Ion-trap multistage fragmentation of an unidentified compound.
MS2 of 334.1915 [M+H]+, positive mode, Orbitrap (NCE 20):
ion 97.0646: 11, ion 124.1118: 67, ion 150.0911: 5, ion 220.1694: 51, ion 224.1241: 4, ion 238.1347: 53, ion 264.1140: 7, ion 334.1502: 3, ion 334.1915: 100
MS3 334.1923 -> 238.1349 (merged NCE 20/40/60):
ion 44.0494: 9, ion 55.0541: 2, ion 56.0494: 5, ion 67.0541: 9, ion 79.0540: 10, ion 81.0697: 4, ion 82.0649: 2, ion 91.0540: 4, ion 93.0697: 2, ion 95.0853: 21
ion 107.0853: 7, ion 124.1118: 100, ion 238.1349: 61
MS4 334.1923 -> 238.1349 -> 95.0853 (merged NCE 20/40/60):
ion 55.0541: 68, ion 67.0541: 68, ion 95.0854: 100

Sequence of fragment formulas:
C18H25FN3O2+ -(C6H8O)-> C12H17FN3O+ -(C5H6FN3O)-> C7H11+
formula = C18H24FN3O2
smiles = CC1(C)CC1C(=O)N1CC2CCCC2(COc2ncc(F)cn2)C1
